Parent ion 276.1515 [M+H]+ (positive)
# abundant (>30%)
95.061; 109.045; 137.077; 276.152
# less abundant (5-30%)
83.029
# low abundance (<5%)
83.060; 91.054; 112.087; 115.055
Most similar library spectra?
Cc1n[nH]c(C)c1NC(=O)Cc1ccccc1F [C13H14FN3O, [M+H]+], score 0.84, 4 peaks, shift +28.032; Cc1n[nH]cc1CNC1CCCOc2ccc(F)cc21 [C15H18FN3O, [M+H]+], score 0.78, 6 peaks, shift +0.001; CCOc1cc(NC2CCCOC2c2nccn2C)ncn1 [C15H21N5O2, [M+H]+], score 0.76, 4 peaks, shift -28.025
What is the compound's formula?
C15H18FN3O
Informative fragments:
109.045 = fluorobenzyl
Please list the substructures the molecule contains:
amide, benzene ring, imidazole, aryl fluoride
Assigned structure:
Cn1ccnc1CNC(=O)C(C)(C)c1ccccc1F
Instrument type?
Bruker timsTOF Pro 2
Collision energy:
20/40/60 eV combined
Collision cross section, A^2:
161.6
